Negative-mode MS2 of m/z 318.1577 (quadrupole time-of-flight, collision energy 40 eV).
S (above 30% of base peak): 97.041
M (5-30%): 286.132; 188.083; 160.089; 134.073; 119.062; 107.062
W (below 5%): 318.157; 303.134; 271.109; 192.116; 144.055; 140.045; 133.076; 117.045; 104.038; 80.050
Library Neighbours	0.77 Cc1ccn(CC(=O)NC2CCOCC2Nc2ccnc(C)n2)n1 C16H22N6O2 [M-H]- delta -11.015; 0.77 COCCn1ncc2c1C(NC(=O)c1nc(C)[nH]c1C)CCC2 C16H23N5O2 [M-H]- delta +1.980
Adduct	[M-H]-
Formula	C15H21N5O3
Fragments	286.132 C14H16N5O2-; 188.083 C10H10N3O-; 160.089 C9H10N3-; 134.073 C7H8N3-; 119.062 C7H7N2-; 117.045 C7H5N2-; 107.062 C6H7N2-; 97.041 C4H5N2O-
Rdbe	8
Groups	amide, methoxy, imidazole, pyrazole
Smiles	COCCn1ncc2c1C(NC(=O)c1cn(C)c(=O)[nH]1)CCC2
